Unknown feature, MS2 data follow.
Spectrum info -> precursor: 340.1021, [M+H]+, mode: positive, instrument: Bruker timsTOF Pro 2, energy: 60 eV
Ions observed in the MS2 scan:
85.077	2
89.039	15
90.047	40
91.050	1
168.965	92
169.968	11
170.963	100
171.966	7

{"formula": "C15H22BrN3O", "rdbe": "6", "smiles": "CCC(N)C(=O)N1CCN(Cc2ccc(Br)cc2)CC1"}
